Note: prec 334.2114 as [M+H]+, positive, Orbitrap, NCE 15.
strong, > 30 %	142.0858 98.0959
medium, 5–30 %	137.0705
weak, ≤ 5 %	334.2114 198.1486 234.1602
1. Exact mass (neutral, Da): 333.2052
2. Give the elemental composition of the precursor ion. C18H28N3O3+
3. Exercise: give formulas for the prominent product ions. 142.0858 C7H12NO2+, 137.0705 C7H9N2O+, 98.0959 C6H12N+
4. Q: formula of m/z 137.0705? C7H9N2O+
5. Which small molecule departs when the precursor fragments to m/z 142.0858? C11H16N2O
6. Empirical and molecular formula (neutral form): C18H27N3O3
7. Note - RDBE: 7
8. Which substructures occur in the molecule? carbamate; piperidine
9. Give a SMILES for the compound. CC(C)(C)OC(=O)N1CCC(COc2cc3c(nn2)CCC3)CC1
